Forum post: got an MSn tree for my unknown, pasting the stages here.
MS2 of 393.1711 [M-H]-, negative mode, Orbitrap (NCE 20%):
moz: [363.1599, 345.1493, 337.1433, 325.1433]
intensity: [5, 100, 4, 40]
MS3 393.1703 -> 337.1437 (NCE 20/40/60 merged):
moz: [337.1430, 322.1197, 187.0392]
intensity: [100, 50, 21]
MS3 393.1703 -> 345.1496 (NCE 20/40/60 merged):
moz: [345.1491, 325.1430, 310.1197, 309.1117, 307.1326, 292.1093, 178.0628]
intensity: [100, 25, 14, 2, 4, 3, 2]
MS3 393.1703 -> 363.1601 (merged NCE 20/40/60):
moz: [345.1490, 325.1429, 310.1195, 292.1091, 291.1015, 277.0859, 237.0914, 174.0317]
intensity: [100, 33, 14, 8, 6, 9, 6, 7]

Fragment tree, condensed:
C21H26FO6- -(FH5O2)-> C21H21O4-
C21H26FO6- -(CH4O2)-> C20H22FO4-
C21H26FO6- -(CH2O)-> C20H24FO5-
{"formula": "C21H27FO6", "class": "Lipids and lipid-like molecules > Steroids and steroid derivatives > Hydroxysteroids", "smiles": "CC12C=CC(=O)C=C1CCC1C3CC(O)C(O)(C(=O)CO)C3(C)CC(O)C12F", "name": "triamcinolone"}
